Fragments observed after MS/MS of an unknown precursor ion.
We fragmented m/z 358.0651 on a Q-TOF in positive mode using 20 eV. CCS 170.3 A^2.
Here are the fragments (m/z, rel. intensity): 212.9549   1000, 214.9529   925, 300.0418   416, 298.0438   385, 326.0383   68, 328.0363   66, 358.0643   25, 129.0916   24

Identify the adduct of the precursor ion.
[M+H]+
Monoisotopic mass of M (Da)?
357.0576
Which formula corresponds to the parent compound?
C15H20BrNO4
Unsaturation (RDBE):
6
Notes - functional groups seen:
ester; amide; methoxy; benzene ring; aryl bromide
Exam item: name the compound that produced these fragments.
methyl 2-[(2-bromo-5-methoxyphenyl)formamido]-2-methylpentanoate
Assigned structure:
CCCC(C)(NC(=O)c1cc(OC)ccc1Br)C(=O)OC
